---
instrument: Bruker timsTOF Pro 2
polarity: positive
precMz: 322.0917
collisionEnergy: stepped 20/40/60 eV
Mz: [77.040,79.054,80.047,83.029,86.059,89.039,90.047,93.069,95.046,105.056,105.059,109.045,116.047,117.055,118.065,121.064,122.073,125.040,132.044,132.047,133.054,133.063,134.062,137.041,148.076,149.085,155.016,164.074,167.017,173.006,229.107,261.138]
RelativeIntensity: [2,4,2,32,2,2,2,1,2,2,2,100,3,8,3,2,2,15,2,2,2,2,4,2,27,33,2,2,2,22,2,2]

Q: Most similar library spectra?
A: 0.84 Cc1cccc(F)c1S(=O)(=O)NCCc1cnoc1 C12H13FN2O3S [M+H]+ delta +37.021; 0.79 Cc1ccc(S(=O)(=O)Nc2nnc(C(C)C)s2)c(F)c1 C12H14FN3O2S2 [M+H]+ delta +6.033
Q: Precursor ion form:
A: [M+H-CH3OH]+
Q: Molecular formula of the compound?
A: C17H20FNO4S
Q: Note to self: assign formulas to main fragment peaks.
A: 148.076 C9H10NO+, 118.065 C8H8N+, 109.045 C7H6F+, 79.054 C6H7+
Q: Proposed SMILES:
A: COCC(NS(=O)(=O)c1cccc(C)c1F)c1cccc(OC)c1
